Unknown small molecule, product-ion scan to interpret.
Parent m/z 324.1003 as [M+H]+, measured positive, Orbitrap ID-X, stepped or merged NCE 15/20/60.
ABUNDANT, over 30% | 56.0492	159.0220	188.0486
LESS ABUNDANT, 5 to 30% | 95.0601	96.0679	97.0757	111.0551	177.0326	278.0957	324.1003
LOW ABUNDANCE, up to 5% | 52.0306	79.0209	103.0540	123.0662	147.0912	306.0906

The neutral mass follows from [M+H]+ as 324.1003 - 1.0073 = 323.0930 Da.
Accurate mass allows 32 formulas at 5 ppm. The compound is C14H17N3O4S (-3.0 ppm, 8 rings plus double bonds).
Main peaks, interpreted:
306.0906 C14H16N3O3S+, loss of water (H2O)
278.0957 C13H16N3O2S+, loss of formic acid (or H2O + CO) (CH2O2)
188.0486 C6H10N3O2S+, loss of C8H8O2
159.0220 C5H7N2O2S+, loss of C9H11NO2
97.0757 C5H9N2+, loss of C9H9NO4S
96.0679 C5H8N2+, loss of C9H10NO4S
95.0601 C5H7N2+, loss of C9H11NO4S
Bond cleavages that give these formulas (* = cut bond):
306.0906 *C(=O)C(CNS(=O)(=O)c1cnn(C)c1C)c1ccccc1
278.0957 *C(CNS(=O)(=O)c1cnn(C)c1C)c1ccccc1
188.0486 *CNS(=O)(=O)c1cnn(C)c1C
159.0220 *S(=O)(=O)c1cnn(C)c1C
Conclusion: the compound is Cc1c(S(=O)(=O)NCC(C(=O)O)c2ccccc2)cnn1C, formula C14H17N3O4S.
